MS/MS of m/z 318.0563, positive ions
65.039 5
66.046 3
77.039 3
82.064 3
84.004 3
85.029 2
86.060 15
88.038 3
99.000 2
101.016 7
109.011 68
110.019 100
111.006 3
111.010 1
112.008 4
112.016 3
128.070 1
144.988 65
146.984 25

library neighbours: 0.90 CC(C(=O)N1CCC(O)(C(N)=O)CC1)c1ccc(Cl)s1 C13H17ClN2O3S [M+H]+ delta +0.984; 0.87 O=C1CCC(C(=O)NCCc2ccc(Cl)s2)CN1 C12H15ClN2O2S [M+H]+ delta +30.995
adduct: [M+H]+
neutral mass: 317.0489
formula: C13H16ClNO4S
smiles: CC(C(=O)N1CCOC(CC(=O)O)C1)c1ccc(Cl)s1
instrument: Bruker timsTOF Pro 2
collision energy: 60 eV
ccs: 167.8
